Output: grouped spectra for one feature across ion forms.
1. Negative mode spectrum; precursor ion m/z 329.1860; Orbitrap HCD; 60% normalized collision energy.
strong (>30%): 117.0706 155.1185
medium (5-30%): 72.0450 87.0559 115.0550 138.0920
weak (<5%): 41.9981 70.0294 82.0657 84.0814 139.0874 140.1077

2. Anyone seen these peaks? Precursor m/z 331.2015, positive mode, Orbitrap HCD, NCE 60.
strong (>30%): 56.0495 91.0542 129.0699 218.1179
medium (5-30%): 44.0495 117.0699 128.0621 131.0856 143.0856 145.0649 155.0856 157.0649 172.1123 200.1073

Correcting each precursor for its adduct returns 330.1933 from 329.1860 as [M-H]-; 330.1942 from 331.2015 as [M+H]+.
FORMULA: C19H26N2O3
FRAGMENTS: from the [M-H]- precursor, 155.1185 C8H15N2O-, 138.0920 C8H12NO-, 117.0706 C9H9-, 87.0559 C3H7N2O-, 72.0450 C3H6NO-
SMILES: CC(C(=O)NC1CCCC1)N1CC(C(=O)O)C(c2ccccc2)C1
